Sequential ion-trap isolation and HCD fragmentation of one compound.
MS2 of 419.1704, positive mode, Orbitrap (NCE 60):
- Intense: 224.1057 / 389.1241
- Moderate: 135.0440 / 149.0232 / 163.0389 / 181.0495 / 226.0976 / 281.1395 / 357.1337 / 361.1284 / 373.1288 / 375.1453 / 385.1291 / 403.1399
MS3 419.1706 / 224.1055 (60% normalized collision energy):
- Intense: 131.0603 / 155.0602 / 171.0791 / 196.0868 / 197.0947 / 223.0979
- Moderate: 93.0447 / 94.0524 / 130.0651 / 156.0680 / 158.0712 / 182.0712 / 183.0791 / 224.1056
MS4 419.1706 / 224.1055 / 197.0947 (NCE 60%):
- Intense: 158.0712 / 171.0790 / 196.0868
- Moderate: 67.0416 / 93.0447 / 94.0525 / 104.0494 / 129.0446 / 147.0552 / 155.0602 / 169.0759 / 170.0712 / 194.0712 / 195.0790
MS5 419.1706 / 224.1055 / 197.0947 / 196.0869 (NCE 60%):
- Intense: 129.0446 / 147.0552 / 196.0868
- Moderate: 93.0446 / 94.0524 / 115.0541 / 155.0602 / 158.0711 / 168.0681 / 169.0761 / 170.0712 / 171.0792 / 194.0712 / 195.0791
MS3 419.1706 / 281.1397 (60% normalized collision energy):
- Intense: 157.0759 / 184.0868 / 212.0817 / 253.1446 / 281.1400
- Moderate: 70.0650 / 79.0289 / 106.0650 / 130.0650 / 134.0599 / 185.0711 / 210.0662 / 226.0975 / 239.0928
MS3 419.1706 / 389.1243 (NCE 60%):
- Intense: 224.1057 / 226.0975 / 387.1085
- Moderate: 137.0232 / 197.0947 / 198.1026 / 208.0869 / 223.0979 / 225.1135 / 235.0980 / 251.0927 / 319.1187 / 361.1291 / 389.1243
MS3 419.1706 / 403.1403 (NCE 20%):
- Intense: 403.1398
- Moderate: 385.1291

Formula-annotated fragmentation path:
C23H23N4O4+, minus C10H11O4 gives C13H12N4+, minus CHN gives C12H11N3+, minus H gives C12H10N3+
C23H23N4O4+, minus C2H6 gives C21H17N4O4+
C23H23N4O4+, minus CH4 gives C22H19N4O4+
Q: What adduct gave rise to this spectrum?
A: [M+H]+
Q: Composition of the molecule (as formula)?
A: C23H22N4O4
Q: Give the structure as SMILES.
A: c1cc(NC(=O)c2cc(OC)c(OC)c(OC)c2)ccc1-c1cn2ccc(C)nc2n1
